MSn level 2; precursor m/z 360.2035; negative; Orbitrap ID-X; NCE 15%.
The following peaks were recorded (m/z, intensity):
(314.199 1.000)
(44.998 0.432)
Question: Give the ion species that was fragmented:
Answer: [M+HCOO]-
Question: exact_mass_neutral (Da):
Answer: 315.2059
Question: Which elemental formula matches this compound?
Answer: C17H25N5O
Question: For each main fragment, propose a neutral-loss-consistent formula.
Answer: 314.199 C17H24N5O-
Question: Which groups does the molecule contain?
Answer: alcohol, secondary amine, pyrazole
Question: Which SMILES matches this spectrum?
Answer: OC1CC(Cn2cccn2)CC1NCc1cc(C2CCC2)[nH]n1
